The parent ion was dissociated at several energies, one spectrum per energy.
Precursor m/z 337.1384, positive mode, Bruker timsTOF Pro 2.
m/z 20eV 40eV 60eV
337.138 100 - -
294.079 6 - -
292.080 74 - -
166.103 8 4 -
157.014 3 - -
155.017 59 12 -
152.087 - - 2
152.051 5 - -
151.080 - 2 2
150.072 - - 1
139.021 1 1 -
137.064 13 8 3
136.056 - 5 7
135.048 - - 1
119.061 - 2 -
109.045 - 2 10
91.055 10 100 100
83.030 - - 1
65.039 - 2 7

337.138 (C17H22FN2O2S+) rules the low-energy spectrum, and 91.055 (C7H7+) rules the high-energy one.
Question: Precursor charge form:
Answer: [M+H]+
Question: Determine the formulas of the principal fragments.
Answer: 292.080 C15H15FNO2S+; 155.017 C7H7O2S+; 91.055 C7H7+
Question: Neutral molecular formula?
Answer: C17H21FN2O2S
Question: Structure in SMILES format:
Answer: Cc1ccc(S(=O)(=O)NCC(c2cccc(F)c2)N(C)C)cc1
